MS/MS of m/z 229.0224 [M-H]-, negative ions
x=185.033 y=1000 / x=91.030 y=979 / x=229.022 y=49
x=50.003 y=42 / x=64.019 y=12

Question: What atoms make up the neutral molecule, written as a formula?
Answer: C9H5F3N2O2
Question: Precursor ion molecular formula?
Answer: C9H4F3N2O2-
Question: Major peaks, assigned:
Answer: 185.033 C8H4F3N2-
Question: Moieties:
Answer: carboxylic acid; pyridine; imidazole; trifluoromethyl
Question: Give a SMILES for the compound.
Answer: O=C(O)c1cccn2cc(C(F)(F)F)nc12
Question: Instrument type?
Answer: Orbitrap ID-X
Question: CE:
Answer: stepped or merged NCE 15/20/60
